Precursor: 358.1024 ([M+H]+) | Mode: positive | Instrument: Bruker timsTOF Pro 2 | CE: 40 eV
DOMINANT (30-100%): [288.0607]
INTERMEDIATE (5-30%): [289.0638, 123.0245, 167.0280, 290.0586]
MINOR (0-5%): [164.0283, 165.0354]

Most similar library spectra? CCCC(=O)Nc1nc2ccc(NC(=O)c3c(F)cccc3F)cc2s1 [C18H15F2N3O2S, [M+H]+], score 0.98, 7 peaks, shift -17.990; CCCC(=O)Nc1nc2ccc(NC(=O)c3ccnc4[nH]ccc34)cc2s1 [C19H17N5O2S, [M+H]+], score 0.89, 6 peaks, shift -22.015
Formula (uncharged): C18H16FN3O2S
What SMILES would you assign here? CCCC(=O)Nc1nc2ccc(NC(=O)c3ccccc3F)cc2s1
